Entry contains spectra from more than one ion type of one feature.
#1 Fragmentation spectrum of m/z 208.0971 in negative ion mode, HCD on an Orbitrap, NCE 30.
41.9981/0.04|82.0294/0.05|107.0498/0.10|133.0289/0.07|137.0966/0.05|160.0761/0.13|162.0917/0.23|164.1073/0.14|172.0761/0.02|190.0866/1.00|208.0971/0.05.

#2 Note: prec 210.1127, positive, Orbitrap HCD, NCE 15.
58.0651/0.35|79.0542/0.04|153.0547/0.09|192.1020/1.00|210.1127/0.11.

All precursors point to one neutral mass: 209.1044 from 208.0971 as [M-H]-, 209.1054 from 210.1127 as [M+H]+.
What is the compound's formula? C11H15NO3
Fragment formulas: from the [M+H]+ precursor, 192.1020 C11H14NO2+; 153.0547 C8H9O3+; 79.0542 C6H7+; 58.0651 C3H8N+
Elucidated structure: O=C(O)C1CC=CCC1C(=O)NC1CC1
